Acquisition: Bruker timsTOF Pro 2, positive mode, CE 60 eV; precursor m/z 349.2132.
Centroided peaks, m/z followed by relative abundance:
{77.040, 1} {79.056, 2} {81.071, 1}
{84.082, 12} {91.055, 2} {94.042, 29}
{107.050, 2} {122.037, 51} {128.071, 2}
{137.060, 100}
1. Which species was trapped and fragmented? [M+H]+
2. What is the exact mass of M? 348.2049
3. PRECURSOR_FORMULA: C19H29N2O4+
4. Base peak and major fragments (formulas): 137.060 C8H9O2+, 122.037 C7H6O2+, 94.042 C6H6O+, 84.082 C5H10N+
5. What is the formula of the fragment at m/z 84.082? C5H10N+
6. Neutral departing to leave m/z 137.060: C11H20N2O2
7. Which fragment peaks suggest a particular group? 84.082 = tetrahydropyridinium (piperidine type)
8. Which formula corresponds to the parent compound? C19H28N2O4
9. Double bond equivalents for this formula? 7
10. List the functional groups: alcohol; methoxy; urea; benzene ring; piperidine
11. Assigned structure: COc1ccc(CNC(=O)N2CCCC(O)C2)cc1OC1CCCC1
